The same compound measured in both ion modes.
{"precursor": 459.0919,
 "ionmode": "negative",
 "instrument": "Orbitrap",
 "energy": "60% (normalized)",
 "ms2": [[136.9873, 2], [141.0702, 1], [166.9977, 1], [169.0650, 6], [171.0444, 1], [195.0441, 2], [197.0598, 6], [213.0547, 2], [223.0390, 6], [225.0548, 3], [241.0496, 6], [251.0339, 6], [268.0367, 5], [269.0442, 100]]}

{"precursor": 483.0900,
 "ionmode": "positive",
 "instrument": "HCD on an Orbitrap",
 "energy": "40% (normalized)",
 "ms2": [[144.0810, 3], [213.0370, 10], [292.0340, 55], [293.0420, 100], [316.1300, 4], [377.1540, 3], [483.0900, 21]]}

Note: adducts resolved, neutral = 460.0992 from 459.0919 as [M-H]-, 460.1008 from 483.0900 as [M+Na]+.
Molecular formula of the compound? C22H20O11. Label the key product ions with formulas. from the [M+Na]+ precursor, 293.0420 C15H10NaO5+, 292.0340 C15H9NaO5+, 213.0370 C7H10NaO6+. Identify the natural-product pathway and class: Shikimates and Phenylpropanoids / Flavonoids. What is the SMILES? COC(=O)C1OC(Oc2cc3oc(-c4ccccc4)cc(=O)c3c(O)c2O)C(O)C(O)C1O. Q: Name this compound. Baicalin methyl ester. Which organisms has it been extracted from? Scutellaria baicalensis.
